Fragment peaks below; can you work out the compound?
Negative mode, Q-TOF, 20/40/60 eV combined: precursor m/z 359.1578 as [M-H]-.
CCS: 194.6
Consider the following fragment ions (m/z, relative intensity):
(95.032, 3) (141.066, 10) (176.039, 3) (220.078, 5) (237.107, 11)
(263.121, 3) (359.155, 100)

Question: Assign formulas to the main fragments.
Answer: 220.078 C12H11FNO2-, 141.066 C6H9N2O2-
Question: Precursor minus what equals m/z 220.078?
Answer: C8H10FN
Question: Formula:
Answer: C20H22F2N2O2
Question: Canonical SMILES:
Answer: CC(C)C(NC(=O)c1ccc(F)cc1)C(=O)NCCc1ccc(F)cc1
